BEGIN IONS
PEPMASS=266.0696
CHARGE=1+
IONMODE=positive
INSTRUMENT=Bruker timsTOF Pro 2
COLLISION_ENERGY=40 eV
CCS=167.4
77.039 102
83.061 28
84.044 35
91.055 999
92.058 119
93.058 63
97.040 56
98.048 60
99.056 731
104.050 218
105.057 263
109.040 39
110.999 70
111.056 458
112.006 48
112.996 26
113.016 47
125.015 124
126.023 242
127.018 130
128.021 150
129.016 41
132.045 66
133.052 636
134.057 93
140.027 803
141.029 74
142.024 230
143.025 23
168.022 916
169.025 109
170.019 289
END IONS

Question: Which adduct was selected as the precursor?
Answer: [M+H]+
Question: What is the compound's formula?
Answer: C12H12ClN3O2
Question: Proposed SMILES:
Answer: Cn1cc(OCC(=O)Nc2cccc(Cl)c2)cn1
